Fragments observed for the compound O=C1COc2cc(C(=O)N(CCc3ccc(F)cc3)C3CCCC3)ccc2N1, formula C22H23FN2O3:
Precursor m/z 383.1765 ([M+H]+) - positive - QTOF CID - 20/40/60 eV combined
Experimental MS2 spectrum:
# dominant
123.061 [C8H8F+]; 176.035 [C9H6NO3+]; 315.114 [C17H16FN2O3+]; 383.177 [C22H24FN2O3+]
# intermediate
77.040; 103.055; 148.040; 150.056
# minor
106.030; 120.045; 122.061
CCS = 195.5
